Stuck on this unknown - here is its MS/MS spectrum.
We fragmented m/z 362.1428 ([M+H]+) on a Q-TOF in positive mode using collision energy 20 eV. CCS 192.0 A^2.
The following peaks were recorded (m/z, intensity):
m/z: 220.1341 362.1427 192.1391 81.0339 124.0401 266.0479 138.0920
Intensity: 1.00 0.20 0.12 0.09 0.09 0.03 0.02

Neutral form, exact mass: 361.1348. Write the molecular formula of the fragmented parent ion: C19H24NO4S+. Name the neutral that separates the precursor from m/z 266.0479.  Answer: C7H12. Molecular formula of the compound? C19H23NO4S. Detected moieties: amide; sulfone; benzene ring; furan. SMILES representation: O=C(NC1CCCCCC1)c1ccc(CS(=O)(=O)c2ccccc2)o1. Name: 5-[(benzenesulfonyl)methyl]-N-cycloheptylfuran-2-carboxamide.
